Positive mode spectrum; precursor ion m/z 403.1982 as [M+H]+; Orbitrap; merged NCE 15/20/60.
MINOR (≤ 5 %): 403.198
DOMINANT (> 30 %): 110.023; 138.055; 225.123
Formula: C20H26N4O5
Smiles: Cc1cc(N2CC34C=CC(O3)C(C(=O)NCCCN3CCOCC3)C4C2=O)no1
